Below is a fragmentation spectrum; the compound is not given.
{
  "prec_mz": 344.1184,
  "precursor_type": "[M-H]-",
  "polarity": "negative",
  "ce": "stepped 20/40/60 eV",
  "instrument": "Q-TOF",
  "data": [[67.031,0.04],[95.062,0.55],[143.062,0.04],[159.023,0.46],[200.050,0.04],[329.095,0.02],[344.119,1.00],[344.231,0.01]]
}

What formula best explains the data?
C16H19N5O2S
Suggested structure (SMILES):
CCn1cc(S(=O)(=O)NC(C)c2cccc(-n3cccn3)c2)cn1
